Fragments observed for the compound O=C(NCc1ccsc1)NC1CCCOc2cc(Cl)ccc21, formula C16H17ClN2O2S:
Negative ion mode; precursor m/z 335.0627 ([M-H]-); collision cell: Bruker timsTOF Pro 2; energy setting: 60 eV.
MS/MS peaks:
(112.024 8) (126.995 100) (127.000 19) (154.004 33)
Collision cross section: 179.6
